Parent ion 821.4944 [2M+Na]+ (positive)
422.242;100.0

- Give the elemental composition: C23H33N3O3
- Which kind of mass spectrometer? Bruker timsTOF Pro 2
- Energy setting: 60 eV
- Collision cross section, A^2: 278.8
